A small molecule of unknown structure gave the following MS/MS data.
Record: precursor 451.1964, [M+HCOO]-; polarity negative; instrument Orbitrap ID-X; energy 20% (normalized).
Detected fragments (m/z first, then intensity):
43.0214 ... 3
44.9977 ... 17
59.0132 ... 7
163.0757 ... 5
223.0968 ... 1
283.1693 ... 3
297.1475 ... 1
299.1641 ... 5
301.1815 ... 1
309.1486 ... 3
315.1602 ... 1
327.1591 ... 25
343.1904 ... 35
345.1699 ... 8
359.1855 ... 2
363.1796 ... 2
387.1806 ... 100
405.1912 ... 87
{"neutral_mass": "406.1992", "precursor_ion": "C23H31O9-", "fragments": "405.1912 C22H29O7-; 387.1806 C22H27O6-; 343.1904 C21H27O4-", "neutral_losses": "CH2O2 (formic acid from the adduct) to 405.1912", "diagnostic_ions": "59.0132 = acetate or sugar cross-ring ion", "formula": "C22H30O7", "rdbe": "8", "class": "Lipids and lipid-like molecules / Prenol lipids", "np_class": "Terpenoids / Diterpenoids", "groups": "ester, ketone, alcohol", "smiles": "C=C1C(=O)C23C(O)C1CCC2C12COC3(O)C(O)C1C(C)(C)CCC2OC(C)=O", "name": "Lasiokaurin", "main_genus": "Isodon"}
